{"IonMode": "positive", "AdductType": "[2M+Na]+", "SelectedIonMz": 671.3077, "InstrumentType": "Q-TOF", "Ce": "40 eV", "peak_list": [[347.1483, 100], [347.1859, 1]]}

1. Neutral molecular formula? C18H20N4O2
